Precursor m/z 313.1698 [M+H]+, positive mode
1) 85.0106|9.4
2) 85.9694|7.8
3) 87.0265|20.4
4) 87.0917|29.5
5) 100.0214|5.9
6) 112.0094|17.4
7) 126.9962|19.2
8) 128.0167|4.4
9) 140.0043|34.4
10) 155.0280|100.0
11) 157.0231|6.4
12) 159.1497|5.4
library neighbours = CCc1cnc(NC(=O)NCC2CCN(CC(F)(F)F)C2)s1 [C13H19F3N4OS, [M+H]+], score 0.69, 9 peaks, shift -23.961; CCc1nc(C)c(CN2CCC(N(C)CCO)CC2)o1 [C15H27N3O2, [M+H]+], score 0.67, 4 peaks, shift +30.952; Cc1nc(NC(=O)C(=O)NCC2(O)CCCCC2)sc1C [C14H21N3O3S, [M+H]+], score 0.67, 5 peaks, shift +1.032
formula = C14H24N4O2S
fragments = 155.0280 C6H7N2OS+; 140.0043 C5H4N2OS+; 87.0917 C4H11N2+
rdbe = 5
smiles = CCc1cnc(NC(=O)N2CCN(C(CC)CO)CC2)s1
name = N-(5-ethyl-1,3-thiazol-2-yl)-4-(1-hydroxybutan-2-yl)piperazine-1-carboxamide
instrument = Bruker timsTOF Pro 2
collision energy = 60 eV
ccs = 179.7
